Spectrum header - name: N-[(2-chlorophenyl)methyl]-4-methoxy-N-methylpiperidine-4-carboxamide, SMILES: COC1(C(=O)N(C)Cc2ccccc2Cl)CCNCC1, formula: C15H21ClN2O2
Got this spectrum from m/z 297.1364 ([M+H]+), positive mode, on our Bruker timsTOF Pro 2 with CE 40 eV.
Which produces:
82.0656[2.7]
83.0496[3.3]
85.0653[33.6]
110.0605[12.7]
114.0917[10.7]
125.0156[100.0]
156.0578[11.0]
168.0580[2.2]
